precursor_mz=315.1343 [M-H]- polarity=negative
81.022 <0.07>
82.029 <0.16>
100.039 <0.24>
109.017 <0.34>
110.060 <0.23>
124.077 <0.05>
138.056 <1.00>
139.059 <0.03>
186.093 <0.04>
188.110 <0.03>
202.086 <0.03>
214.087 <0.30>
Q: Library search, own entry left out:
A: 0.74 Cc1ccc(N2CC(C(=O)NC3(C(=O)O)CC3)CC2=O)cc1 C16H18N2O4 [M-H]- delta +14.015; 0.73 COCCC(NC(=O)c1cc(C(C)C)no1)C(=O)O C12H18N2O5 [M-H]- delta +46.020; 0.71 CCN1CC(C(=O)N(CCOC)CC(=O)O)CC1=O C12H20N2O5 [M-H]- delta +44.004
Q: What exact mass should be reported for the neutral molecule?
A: 316.1423
Q: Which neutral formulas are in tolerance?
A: C17H20N2O4 (-2.3 ppm), C15H25O5P (-7.5 ppm), C15H25FN2S2 (-8.7 ppm); 44 CHNOPSFCl formulas within 10 ppm
Q: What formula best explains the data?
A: C17H20N2O4
Q: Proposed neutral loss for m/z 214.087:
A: C4H7NO2
Q: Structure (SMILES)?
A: Cc1ccc(CN2CC(C(=O)NC3(C(=O)O)CC3)CC2=O)cc1
Q: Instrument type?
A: Bruker timsTOF Pro 2
Q: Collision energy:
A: 40 eV
Q: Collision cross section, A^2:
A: 188.5
